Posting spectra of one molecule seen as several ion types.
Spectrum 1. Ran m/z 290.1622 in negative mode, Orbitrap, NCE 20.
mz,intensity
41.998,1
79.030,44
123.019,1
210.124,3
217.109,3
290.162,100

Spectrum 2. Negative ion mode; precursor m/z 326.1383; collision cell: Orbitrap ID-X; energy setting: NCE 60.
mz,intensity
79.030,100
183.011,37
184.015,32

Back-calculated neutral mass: 291.1695 from 290.1622 as [M-H]-, 291.1689 from 326.1383 as [M+Cl]-.
{"formula": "C14H21N5O2", "fragments": "from the [M+Cl]- precursor, 79.030 C4H3N2-", "smiles": "CN(C)C(=O)CN1CCC(NC(=O)c2ccnnc2)CC1"}
